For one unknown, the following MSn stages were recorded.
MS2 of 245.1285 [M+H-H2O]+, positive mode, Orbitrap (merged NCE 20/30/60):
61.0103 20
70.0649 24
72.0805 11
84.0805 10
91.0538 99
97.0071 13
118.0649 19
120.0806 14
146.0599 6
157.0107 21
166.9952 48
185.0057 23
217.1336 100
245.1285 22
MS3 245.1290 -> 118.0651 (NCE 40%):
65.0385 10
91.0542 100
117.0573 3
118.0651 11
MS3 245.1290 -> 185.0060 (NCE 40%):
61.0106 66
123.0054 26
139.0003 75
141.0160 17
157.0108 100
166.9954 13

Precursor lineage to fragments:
C14H17N2O2+ -(C6H9NO2)-> C8H8N+
formula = C14H18N2O3
smiles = O=C(NCC(=O)N1CCCC1)C(O)c1ccccc1
